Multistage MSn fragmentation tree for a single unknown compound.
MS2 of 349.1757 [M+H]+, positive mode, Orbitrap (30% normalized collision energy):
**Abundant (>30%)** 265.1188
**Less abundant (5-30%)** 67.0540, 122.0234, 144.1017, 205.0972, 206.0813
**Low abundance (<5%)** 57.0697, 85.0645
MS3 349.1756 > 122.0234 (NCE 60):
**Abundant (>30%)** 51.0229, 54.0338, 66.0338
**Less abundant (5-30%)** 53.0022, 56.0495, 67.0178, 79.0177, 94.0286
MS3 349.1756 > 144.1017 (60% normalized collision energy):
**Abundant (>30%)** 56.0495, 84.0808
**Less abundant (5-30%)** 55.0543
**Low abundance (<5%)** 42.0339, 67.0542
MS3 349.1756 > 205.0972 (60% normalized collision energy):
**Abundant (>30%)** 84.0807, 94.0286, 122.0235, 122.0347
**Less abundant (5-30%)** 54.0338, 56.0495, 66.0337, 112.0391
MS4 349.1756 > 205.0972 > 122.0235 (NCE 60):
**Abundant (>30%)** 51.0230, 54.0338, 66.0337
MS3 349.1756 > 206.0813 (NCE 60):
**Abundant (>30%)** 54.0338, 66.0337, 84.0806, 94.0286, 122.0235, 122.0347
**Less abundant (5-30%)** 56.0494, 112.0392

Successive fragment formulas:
C18H25N2O5+ -(C12H21NO3)-> C6H4NO2+
C18H25N2O5+ -(C11H11NO3)-> C7H14NO2+
C18H25N2O5+ -(C7H12O3)-> C11H13N2O2+ -(C5H9N)-> C6H4NO2+
C18H25N2O5+ -(C7H13NO2)-> C11H12NO3+
Question: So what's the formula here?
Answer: C18H24N2O5
Question: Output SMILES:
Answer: COC(=O)C1CCCCN1C(=O)c1ccc(OC2CCOCC2)nc1
